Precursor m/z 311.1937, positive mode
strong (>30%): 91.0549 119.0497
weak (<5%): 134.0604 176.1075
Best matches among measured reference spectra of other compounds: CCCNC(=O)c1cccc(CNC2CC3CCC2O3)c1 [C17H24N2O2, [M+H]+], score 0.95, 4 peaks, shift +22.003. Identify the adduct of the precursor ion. [M+H]+. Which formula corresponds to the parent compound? C17H24F2N2O. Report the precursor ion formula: C17H25F2N2O+. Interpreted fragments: 119.0497 C8H7O+. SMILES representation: CCCNC(=O)c1cccc(CNC2CC(CF)(CF)C2)c1. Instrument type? Bruker timsTOF Pro 2. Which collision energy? 40 eV. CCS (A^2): 184.3.
